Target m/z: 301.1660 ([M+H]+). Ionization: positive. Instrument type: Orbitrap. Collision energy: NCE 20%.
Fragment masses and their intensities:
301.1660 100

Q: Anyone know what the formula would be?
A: C16H20N4O2
Q: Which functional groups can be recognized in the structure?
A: amide, lactam, benzene ring, piperazine, imidazole
Q: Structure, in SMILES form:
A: Cc1nc2ccccc2n1CC(=O)N1CC(=O)NCC1(C)C
